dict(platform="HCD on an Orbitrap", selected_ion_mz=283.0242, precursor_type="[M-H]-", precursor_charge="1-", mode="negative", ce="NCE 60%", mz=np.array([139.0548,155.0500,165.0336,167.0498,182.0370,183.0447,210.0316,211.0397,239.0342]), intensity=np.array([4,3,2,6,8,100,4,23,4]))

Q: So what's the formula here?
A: C15H8O6
Q: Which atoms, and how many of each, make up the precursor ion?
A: C15H7O6-
Q: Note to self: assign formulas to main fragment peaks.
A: 239.0342 C14H7O4-, 211.0397 C13H7O3-, 183.0447 C12H7O2-, 182.0370 C12H6O2-, 167.0498 C12H7O-
Q: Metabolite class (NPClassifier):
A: Polyketides; Polycyclic aromatic polyketides; Anthraquinones and anthrones
Q: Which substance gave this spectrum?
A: Rhein
Q: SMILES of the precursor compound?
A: O=C(O)c1cc(O)c2c(c1)C(=O)c1cccc(O)c1C2=O
Q: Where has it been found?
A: Rheum palmatum, Rheum australe, Hemerocallis fulva, among others
